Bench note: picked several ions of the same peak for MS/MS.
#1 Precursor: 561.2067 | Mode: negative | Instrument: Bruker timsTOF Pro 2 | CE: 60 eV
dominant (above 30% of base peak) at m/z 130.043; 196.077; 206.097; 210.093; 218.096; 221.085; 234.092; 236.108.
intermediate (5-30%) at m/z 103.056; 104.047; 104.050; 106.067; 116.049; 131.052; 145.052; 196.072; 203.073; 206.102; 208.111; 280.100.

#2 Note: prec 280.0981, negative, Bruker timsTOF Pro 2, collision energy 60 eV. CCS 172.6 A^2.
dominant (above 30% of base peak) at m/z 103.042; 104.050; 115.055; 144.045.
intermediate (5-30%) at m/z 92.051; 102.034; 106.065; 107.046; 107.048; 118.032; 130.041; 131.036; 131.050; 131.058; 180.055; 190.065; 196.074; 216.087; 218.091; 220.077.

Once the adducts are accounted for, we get 281.1070 from 561.2067 as [2M-H]-; 281.1054 from 280.0981 as [M-H]-.
Composition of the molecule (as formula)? C17H15NO3. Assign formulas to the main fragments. from the [2M-H]- precursor, 236.108 C16H14NO-, 234.092 C16H12NO-, 221.085 C15H11NO-, 206.097 C15H12N-, 130.043 C9H6O-. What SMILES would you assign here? c1cc(NC(=O)C2Cc3ccccc32)cc(C(=O)O)c1C. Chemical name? 5-{bicyclo[4.2.0]octa-1,3,5-triene-7-amido}-2-methylbenzoic acid.
